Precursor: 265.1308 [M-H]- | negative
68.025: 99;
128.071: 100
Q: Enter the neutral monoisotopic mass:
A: 266.1379
Q: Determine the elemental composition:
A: C12H18N4O3
Q: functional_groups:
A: carboxylic acid; amide; piperidine
Q: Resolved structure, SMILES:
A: O=C(O)C1CCCCN1C(=O)CCCn1cncn1
Q: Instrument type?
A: Bruker timsTOF Pro 2
Q: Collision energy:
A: 60 eV
Q: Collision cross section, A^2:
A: 160.1
